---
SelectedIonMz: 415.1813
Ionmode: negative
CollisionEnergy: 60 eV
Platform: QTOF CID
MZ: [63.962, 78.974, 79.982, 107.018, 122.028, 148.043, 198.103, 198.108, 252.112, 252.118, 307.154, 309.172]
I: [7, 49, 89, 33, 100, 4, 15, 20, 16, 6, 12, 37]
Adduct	[M-H]-
Formula	C21H28N4O3S
Smiles	CCCS(=O)(=O)N1CCC(C(=O)Nc2c3c(nn2-c2ccccc2)CCC3)CC1
